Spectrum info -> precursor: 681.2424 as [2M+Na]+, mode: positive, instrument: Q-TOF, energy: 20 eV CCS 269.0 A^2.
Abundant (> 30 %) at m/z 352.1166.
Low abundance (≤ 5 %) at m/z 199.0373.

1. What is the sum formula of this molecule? C18H19NO5
2. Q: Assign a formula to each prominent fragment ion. 352.1166 C18H19NNaO5+
3. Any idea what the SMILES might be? CCc1oc(C(=O)NC(C(=O)O)c2ccc3c(c2)CCO3)cc1C
